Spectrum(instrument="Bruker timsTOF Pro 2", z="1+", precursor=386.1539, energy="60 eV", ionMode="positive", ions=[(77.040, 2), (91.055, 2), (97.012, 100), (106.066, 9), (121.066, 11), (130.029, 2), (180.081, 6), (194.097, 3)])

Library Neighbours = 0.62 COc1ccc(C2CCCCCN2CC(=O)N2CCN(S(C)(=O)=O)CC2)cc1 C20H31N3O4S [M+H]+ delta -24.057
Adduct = [M+H]+
Neutral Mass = 385.1460
Formula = C20H23N3O3S
Smiles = CCCn1nc(C(=O)N(CCOC)Cc2cccs2)c2ccccc2c1=O
